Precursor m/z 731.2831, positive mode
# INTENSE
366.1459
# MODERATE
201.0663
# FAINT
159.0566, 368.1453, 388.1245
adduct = [2M+H]+
formula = C20H19N3O4
precursor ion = C40H39N6O8+
smiles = O=C(CCn1ncc(=O)c2ccccc21)Nc1ccc2c(c1)OCCCO2
instrument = Bruker timsTOF Pro 2
collision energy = 40 eV
ccs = 249.5
